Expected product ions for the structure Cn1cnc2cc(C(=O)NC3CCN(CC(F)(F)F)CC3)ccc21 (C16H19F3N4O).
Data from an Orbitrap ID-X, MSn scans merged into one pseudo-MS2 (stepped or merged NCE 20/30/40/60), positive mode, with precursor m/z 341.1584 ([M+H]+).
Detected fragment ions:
over 30%:
131.060 [C8H7N2+], 159.055 [C9H7N2O+], 159.066
5 to 30%:
63.023 [C5H3+], 90.034, 104.049, 116.037 [C7H4N2+], 149.071
